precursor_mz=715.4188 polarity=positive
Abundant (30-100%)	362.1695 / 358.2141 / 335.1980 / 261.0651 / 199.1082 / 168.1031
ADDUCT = [2M+H]+
FORMULA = C20H27N3O3
GROUPS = amide; lactam; benzene ring
SMILES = CC(CC(=O)Nc1cccc(N2CCCCC2=O)c1)N1CCCCC1=O
INSTRUMENT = Bruker timsTOF Pro 2
COLLISION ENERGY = 20/40/60 eV combined
CCS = 250.5
